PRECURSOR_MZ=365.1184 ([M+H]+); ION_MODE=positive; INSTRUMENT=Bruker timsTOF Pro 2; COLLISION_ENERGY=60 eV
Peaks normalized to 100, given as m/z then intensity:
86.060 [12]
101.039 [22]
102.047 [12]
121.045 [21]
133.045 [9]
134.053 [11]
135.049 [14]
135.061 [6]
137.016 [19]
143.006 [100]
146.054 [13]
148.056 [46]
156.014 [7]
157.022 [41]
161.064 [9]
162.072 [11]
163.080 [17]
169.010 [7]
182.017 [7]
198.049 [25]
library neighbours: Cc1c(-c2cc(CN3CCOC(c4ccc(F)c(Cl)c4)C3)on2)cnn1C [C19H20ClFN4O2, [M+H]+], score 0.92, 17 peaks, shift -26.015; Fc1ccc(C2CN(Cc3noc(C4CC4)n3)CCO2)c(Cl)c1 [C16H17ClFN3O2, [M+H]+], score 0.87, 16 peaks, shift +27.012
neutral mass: 364.1102
candidate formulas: C22H17FO4 (+0.1 ppm), C9H25ClN6O3S2 (-1.9 ppm), C17H18ClFN4O2 (+2.4 ppm), C15H12N10O2 (-9.2 ppm); 124 CHNOPSFCl formulas within 10 ppm
formula: C17H18ClFN4O2
fragments: 198.049 C10H10ClFN+, 163.080 C10H10FN+, 157.022 C8H7ClF+, 148.056 C9H7FN+, 143.006 C7H5ClF+, 135.049 C8H6FN+, 121.045 C8H6F+, 101.039 C8H5+
groups: amide; benzene ring; morpholine; aryl fluoride; aryl chloride
smiles: O=C(Cn1cc(C2CC2)nn1)N1CCOC(c2ccc(F)c(Cl)c2)C1
